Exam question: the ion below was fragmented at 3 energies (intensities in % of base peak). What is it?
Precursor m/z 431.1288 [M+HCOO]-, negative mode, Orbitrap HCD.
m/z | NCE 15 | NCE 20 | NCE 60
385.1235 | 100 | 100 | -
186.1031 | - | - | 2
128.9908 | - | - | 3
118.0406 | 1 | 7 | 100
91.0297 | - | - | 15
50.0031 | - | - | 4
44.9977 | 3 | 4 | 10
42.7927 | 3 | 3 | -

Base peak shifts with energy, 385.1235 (C20H19ClFN4O-) first, then 118.0406 (C6H4N3-) at the top of the ramp.
FRAGMENTS: 385.1235 C20H19ClFN4O-; 118.0406 C6H4N3-; 91.0297 C5H3N2-
FORMULA: C20H20ClFN4O
SMILES: CC(NC(=O)C1CCN(c2ccc(C#N)cn2)CC1)c1ccc(Cl)c(F)c1
